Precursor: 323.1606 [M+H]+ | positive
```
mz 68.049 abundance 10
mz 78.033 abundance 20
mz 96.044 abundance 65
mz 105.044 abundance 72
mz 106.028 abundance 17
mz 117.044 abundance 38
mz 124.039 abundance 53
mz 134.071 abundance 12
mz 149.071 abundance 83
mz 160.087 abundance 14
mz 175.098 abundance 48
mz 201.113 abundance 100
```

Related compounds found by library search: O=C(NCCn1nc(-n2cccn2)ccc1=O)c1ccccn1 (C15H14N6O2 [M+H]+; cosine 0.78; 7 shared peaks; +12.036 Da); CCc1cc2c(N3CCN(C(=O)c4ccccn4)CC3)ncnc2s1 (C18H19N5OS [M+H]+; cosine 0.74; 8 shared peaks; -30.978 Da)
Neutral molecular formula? C17H18N6O
Major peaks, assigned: 201.113 C11H13N4+; 175.098 C9H11N4+; 160.087 C9H10N3+; 149.071 C8H9N2O+; 117.044 C7H5N2+; 106.028 C6H4NO+; 105.044 C6H5N2+; 78.033 C5H4N+
Structure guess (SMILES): Cc1nc(NCCNC(=O)c2ccccn2)cc(-n2cccc2)n1
Instrument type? Orbitrap ID-X
Which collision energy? 60% (normalized)
